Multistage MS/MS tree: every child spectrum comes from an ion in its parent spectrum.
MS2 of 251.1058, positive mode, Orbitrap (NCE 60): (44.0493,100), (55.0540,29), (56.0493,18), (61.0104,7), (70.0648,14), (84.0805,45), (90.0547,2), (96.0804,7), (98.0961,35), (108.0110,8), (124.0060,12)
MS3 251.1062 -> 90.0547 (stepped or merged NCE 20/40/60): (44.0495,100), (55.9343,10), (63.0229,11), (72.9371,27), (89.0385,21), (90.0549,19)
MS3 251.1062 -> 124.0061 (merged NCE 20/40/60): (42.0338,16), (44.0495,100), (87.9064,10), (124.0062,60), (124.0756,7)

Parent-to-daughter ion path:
C9H19N2O4S+ -(C6H11NO2S)-> C3H8NO2+
C9H19N2O4S+ -(C7H13NO)-> C2H6NO3S+
PRECURSOR_TYPE: [M+H]+
Formula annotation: C9H18N2O4S
Predicted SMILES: CC1CCCCN1S(=O)(=O)N(C)CC(=O)O
